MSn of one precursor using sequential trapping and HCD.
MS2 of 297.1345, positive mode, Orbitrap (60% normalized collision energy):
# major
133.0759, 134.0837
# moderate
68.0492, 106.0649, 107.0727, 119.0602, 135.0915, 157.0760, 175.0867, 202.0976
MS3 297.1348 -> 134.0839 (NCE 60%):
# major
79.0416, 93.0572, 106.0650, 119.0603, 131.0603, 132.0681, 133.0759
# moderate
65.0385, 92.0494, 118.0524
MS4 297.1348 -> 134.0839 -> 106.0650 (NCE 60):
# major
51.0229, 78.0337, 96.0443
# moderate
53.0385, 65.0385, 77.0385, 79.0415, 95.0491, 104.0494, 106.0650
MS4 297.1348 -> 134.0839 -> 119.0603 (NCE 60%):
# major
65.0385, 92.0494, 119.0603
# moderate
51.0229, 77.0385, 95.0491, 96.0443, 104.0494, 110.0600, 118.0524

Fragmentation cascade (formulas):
C16H17N4O2+ -(C8H7N2O2)-> C8H10N2+ -(CH2N)-> C7H8N+
C16H17N4O2+ -(C8H7N2O2)-> C8H10N2+ -(CH3)-> C7H7N2+
Q: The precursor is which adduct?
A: [M+H]+
Q: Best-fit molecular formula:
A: C16H16N4O2
Q: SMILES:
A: O=C(c1cc(=O)[nH]c(C2CC2)n1)N1CCCc2ncccc21
